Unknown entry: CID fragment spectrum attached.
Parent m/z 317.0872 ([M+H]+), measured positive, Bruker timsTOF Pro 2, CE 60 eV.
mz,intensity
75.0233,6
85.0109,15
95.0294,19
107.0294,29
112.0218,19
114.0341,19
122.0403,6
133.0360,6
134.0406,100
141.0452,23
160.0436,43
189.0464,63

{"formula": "C15H13FN4OS", "smiles": "c1cn(-c2ccccc2F)nc1C(=O)NCCc1cscn1"}
